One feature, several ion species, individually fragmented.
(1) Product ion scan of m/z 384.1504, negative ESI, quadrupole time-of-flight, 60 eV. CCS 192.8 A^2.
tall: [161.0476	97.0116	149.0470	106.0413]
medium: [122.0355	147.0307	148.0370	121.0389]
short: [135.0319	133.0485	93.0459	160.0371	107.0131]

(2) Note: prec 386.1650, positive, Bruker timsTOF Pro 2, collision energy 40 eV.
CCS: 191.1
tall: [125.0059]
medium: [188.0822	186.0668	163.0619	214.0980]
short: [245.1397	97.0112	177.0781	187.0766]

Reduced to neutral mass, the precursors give 385.1577 from 384.1504 as [M-H]-, 385.1577 from 386.1650 as [M+H]+.
Elemental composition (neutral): C19H23N5O2S. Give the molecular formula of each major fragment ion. from the [M+H]+ precursor, 214.0980 C12H12N3O+, 188.0822 C10H10N3O+, 186.0668 C10H8N3O+, 163.0619 C7H7N4O+, 125.0059 C6H5OS+. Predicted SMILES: Cc1cscc1C(=O)NC(C)C1CCN(c2ncnc3onc(C)c23)CC1.
